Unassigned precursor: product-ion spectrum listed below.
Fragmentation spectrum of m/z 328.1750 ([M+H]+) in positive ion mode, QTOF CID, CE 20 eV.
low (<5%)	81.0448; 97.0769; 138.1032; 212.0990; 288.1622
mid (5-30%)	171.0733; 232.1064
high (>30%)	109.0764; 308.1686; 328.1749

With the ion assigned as [M+H]+, the free molecule has mass 328.1750 - 1.0073 = 327.1677.
Only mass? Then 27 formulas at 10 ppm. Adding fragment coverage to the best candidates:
C12H21F4N5O -1.5 ppm, 90%
C15H20F3N5 +2.0 ppm, 98%
C10H23F2N7OS +7.5 ppm, 95%
C12H24F3N5S -8.3 ppm, 92%
C14H22FN5O3 -9.0 ppm, 92%
Going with C15H20F3N5 here - most fragments fit it, +2.0 ppm off, RDBE 7.
Observed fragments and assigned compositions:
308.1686 C15H20F2N5+, loss of hydrogen fluoride (FH)
288.1622 C15H19FN5+, loss of F2H2
232.1064 C10H13F3N3+, loss of C5H8N2
171.0733 C8H9F2N2+, loss of C7H12FN3
109.0764 C6H9N2+, loss of C9H12F3N3
Suggested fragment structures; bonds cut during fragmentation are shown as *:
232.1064 *CNCC1CCc2nc(C(F)(F)F)cn2C1
109.0764 *Cc1cnn(CC)c1
These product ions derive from C1(CNCc2cnn(CC)c2)CCc2nc(C(F)(F)F)cn2C1, molecular formula C15H20F3N5.
Some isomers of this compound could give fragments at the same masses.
